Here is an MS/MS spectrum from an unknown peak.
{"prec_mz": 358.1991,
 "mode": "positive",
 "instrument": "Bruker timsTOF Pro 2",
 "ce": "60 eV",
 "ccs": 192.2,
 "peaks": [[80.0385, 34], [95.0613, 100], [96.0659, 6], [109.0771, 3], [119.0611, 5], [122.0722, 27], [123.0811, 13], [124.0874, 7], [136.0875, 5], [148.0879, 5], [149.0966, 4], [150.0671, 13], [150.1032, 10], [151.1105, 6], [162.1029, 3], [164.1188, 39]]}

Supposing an [M+H]+ ion, M works out to 358.1991 - 1.0073 = 357.1918 Da.
formula_candidates=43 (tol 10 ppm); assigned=C17H23N7O2; error=+1.4 ppm; rdbe=10
Breaking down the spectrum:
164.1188 C9H14N3+, loss of C8H10N4O2
150.1032 C8H12N3+, loss of C9H12N4O2
150.0671 C7H8N3O+, loss of C10H16N4O
124.0874 C6H10N3+, loss of C11H14N4O2
122.0722 C6H8N3+, loss of C11H16N4O2
95.0613 C5H7N2+, loss of C12H17N5O2
80.0385 C4H4N2+, loss of C13H20N5O2
Annotation: Cc1cc(N2CCCC(NC(=O)c3cnc(N(C)C)cn3)C2=O)n(C)n1, C17H23N7O2
